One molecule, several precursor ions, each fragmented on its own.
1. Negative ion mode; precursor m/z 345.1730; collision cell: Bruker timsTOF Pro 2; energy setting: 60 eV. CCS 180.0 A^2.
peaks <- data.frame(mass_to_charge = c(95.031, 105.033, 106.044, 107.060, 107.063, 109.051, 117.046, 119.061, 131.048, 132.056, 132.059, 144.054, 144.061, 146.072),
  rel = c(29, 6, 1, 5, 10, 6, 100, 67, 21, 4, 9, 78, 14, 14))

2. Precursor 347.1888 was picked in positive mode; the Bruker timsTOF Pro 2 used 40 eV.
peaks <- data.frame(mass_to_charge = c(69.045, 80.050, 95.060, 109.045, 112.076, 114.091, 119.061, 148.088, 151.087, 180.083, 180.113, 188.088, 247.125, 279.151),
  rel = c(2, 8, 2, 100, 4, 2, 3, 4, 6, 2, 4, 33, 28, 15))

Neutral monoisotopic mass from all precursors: 346.1803 from 345.1730 as [M-H]-, 346.1815 from 347.1888 as [M+H]+.
Suggest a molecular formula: C18H23FN4O2. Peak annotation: from the [M-H]- precursor, 146.072 C8H8N3-, 131.048 C9H7O-, 119.061 C7H7N2-, 117.046 C7H5N2-, 95.031 C6H4F-. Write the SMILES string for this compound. COC1CC(c2ncc[nH]2)N(CC(=O)N(C)Cc2ccccc2F)C1. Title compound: N-[(2-fluorophenyl)methyl]-2-[(4R)-2-(1H-imidazol-2-yl)-4-methoxypyrrolidin-1-yl]-N-methylacetamide.
